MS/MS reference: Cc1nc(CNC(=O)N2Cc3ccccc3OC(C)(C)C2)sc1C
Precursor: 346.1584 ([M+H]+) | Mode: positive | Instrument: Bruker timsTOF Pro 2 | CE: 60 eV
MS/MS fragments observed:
70.9959 4
77.0395 19 C6H5+
79.0551 12 C6H7+
85.0118 7
86.0194 28
99.0270 3
107.0501 59 C7H7O+
126.0380 100 C6H8NS+
